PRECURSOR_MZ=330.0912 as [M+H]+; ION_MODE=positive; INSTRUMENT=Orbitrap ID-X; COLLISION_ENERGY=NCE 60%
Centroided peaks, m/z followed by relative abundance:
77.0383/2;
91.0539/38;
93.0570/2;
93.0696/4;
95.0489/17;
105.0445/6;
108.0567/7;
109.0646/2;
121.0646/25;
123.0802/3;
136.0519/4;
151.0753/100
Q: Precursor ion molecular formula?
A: C16H16N3O3S+
Q: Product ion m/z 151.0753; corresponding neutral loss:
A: C7H5N3OS
Q: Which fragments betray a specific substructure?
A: 91.0539 = benzyl/tropylium, 77.0383 = phenyl
Q: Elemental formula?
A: C16H15N3O3S
Q: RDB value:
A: 11
Q: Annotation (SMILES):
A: c1c(CSc2nc(=O)n3ccccc3n2)cc(OC)cc1OC
